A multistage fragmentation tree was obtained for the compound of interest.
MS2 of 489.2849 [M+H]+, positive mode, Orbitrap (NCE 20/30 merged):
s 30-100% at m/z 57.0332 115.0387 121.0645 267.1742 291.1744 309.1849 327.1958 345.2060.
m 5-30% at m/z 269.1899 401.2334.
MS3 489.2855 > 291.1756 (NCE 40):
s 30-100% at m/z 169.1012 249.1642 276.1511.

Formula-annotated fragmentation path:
C28H41O7+ -(C7H18O6)-> C21H23O+
Which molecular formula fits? C28H40O7. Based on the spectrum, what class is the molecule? Pregnane steroids. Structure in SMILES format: CCCC(=O)OC1(C(=O)COC(=O)CC)CCC2C3CCC4=CC(=O)CCC4(C)C3C(O)CC21C. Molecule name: Hydrocortisone buteprate.
